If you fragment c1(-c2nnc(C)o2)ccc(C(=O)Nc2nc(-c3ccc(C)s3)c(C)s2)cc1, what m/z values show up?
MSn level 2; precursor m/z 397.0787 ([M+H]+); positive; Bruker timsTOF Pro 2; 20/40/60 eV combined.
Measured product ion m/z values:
Mass         I
77.0387      0.020
89.0390      0.033
90.0343      0.353
103.0544     0.035
118.0291     0.183
136.0344     0.031
146.0240     0.040
146.0361     0.024
159.0558     0.150
187.0508     1.000
379.0682     0.050
397.0804     0.751
Collision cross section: 202.9
